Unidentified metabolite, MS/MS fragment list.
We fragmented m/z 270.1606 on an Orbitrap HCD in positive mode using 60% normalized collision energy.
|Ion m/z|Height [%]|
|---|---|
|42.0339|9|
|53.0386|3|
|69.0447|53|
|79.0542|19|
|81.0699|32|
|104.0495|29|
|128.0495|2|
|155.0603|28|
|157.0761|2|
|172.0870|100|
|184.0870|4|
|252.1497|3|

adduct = [M+H]+
formula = C16H19N3O
smiles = OC1CCCCC1Nc1ccnc(-c2ccccc2)n1
